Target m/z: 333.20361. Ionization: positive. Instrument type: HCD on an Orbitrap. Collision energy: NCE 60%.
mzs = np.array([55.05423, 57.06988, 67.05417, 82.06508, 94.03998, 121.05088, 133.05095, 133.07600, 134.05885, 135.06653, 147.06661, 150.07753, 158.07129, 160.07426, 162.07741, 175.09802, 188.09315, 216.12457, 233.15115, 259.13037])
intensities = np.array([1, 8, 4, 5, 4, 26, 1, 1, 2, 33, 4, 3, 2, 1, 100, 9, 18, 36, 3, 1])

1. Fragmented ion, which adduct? [M+H]+
2. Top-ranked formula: C16H24N6O2
3. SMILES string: Cc1nnc2c(N3CCC(NC(=O)OC(C)(C)C)CC3)nccn12
